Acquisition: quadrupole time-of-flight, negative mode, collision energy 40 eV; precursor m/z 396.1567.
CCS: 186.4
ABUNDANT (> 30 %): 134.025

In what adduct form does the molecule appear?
[M+HCOO]-
Molecular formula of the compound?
C20H21N3O3
Top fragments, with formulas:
134.025 C7H4NO2-
What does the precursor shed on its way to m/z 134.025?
C14H18N2O3
IHD?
12
Common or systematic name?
1-methyl-N-[2-(2-oxo-2,3-dihydro-1,3-benzoxazol-3-yl)ethyl]-1,2,3,4-tetrahydroisoquinoline-2-carboxamide
Output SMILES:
CC1c2ccccc2CCN1C(=O)NCCn1c(=O)oc2ccccc21
